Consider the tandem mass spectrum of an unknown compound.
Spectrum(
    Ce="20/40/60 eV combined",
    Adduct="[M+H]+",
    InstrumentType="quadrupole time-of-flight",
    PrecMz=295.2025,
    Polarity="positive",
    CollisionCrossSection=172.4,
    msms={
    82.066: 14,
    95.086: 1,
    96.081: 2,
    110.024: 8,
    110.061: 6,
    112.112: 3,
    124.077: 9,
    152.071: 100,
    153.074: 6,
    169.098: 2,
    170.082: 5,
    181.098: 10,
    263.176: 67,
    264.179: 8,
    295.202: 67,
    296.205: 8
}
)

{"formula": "C16H26N2O3", "smiles": "COC1CCN(C(=O)c2nc(C(C)C)oc2C)CC1(C)C", "name": "4-methoxy-3,3-dimethyl-1-[5-methyl-2-(propan-2-yl)-1,3-oxazole-4-carbonyl]piperidine"}
